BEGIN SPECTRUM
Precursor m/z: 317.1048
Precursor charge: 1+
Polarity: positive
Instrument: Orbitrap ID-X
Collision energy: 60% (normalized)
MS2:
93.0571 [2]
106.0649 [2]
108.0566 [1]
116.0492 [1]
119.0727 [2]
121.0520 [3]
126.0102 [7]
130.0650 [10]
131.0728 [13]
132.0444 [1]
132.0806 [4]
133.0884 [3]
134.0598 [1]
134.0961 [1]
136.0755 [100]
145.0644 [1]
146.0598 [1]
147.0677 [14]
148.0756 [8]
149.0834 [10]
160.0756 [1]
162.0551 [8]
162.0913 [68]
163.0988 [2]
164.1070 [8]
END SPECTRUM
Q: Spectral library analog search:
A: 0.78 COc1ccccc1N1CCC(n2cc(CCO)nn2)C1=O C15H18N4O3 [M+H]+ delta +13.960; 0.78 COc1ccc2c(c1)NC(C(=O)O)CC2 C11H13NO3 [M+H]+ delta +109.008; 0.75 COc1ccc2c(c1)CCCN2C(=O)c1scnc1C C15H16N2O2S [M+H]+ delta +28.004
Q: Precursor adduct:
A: [M+H]+
Q: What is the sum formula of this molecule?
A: C17H17ClN2O2
Q: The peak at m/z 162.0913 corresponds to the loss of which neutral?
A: C7H6ClNO
Q: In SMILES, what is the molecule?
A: COc1ccc2c(c1)CCCN2C(=O)Nc1ccc(Cl)cc1
